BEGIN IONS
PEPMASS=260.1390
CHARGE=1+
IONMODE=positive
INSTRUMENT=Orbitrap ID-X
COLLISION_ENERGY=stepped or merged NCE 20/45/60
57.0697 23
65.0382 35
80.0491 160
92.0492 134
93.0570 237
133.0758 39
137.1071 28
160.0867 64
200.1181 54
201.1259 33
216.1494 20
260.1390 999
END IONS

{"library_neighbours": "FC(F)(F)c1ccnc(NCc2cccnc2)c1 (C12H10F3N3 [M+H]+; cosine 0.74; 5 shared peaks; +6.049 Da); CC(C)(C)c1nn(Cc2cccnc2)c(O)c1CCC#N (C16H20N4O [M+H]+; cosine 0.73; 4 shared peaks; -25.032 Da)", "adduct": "[M+H]+", "formula": "C14H17N3O2", "diagnostic_ions": "57.0697 = butyl cation", "smiles": "CC(C)(C)c1cc(C(=O)O)nn1Cc1cccnc1"}
